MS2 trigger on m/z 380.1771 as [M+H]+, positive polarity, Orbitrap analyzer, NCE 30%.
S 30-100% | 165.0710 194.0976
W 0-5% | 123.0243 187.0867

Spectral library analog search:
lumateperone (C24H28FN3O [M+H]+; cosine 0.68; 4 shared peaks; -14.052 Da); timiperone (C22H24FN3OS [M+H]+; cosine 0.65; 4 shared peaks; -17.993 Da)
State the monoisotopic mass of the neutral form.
379.1696
Proposed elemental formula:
C22H22FN3O2
What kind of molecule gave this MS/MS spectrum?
Organic oxygen compounds > Organooxygen compounds > Carbonyl compounds
Putative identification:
droperidol
Molecular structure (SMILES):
O=C(CCCN1CC=C(n2c(=O)[nH]c3ccccc32)CC1)c1ccc(F)cc1
